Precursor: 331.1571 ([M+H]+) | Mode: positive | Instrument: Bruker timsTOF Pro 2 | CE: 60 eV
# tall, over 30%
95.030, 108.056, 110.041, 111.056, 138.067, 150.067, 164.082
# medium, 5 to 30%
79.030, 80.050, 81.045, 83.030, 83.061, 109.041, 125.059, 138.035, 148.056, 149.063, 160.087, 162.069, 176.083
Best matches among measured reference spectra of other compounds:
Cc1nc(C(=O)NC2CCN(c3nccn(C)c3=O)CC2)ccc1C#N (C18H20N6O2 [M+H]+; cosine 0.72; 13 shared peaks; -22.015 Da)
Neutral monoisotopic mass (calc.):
330.1492
Formula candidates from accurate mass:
C11H27ClN4O3S (+1.8 ppm), C17H19FN4O2 (+1.9 ppm), C14H20F6N2 (-9.8 ppm); 50 CHNOPSFCl formulas within 10 ppm
Formula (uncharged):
C17H19FN4O2
Any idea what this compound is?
N-(3-fluorophenyl)-1-(3-methoxypyrazin-2-yl)piperidine-4-carboxamide
Write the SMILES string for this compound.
COc1nccnc1N1CCC(C(=O)Nc2cccc(F)c2)CC1
